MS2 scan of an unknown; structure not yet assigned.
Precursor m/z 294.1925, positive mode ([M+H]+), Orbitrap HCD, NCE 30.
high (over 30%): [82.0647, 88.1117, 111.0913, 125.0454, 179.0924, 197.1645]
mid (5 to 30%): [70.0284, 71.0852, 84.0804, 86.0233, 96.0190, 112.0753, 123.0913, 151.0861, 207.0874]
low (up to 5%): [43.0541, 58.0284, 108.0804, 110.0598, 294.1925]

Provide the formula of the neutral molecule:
C14H23N5O2
Any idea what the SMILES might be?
CC(C)C(C)NC(=O)C1CCN(C(=O)c2cn[nH]n2)CC1
